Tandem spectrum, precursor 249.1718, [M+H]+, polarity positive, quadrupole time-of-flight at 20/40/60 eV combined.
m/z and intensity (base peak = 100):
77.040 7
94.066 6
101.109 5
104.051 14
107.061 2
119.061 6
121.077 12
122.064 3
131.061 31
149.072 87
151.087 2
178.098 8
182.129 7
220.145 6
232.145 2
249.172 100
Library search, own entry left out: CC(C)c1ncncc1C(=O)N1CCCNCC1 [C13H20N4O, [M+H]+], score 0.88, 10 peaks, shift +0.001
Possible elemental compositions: C10H21FN4O2 (-1.3 ppm), C13H20N4O (+3.3 ppm), C13H28S2 (+5.2 ppm); 6 CHNOPSFCl formulas within 10 ppm
What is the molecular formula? C13H20N4O
Label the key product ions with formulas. 220.145 C12H18N3O+, 178.098 C9H12N3O+, 149.072 C8H9N2O+, 131.061 C8H7N2+, 121.077 C7H9N2+, 119.061 C7H7N2+, 104.051 C7H6N+, 94.066 C6H8N+
Connectivity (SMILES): CC(C)c1ncncc1C(=O)N(C)C1CCNC1
